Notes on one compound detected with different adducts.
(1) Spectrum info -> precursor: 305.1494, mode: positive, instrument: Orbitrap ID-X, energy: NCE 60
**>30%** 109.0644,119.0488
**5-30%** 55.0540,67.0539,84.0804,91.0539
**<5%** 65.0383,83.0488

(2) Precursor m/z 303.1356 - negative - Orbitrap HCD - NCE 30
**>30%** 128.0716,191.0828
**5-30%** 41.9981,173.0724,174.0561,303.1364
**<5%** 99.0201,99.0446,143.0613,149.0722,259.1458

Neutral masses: 304.1421 from 305.1494 as [M+H]+; 304.1429 from 303.1356 as [M-H]-.
1. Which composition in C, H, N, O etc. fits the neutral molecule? C16H20N2O4
2. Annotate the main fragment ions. from the [M+H]+ precursor, 119.0488 C8H7O+; 109.0644 C7H9O+; 91.0539 C7H7+; 84.0804 C5H10N+; 55.0540 C4H7+
3. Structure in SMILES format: N(CC(=O)NCC1(C(=O)O)CCC1)C(=O)c1cccc(C)c1
